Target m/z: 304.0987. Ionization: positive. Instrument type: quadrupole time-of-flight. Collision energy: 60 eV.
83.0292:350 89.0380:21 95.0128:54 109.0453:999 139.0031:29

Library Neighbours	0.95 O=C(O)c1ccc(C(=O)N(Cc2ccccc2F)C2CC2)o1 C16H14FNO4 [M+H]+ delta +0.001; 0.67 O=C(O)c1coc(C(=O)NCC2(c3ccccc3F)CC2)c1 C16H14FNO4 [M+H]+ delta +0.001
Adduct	[M+H]+
Neutral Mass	303.0907
Candidate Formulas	C13H15F2NO5 (-1.3 ppm), C11H18ClN5OS (-2.1 ppm), C16H14FNO4 (+2.4 ppm), C10H16F3NO6 (-5.1 ppm); 50 CHNOPSFCl formulas within 10 ppm
Formula	C16H14FNO4
Groups	carboxylic acid, amide, benzene ring, furan, aryl fluoride
Smiles	c1cc(F)cc(CN(C(=O)c2ccc(C(=O)O)o2)C2CC2)c1
